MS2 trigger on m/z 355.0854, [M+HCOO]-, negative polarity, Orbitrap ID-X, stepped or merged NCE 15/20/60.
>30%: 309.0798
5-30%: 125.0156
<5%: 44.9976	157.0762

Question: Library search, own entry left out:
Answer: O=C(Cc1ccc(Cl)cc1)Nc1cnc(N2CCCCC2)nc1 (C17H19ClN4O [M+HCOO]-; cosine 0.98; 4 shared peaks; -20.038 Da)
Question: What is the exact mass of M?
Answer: 310.0873
Question: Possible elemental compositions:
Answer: C13H20F2O2S2 (-0.3 ppm), C18H15ClN2O (-0.3 ppm), C13H12F2N4O3 (-1.8 ppm), C12H20Cl2F4 (-2.0 ppm); 30 CHNOPSFCl formulas within 5 ppm
Question: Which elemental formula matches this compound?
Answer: C18H15ClN2O
Question: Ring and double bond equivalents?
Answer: 12
Question: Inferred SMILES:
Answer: Cc1ccc2c(NC(=O)Cc3ccc(Cl)cc3)cccc2n1
Question: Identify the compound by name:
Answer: 2-(4-chlorophenyl)-N-(2-methylquinolin-5-yl)acetamide
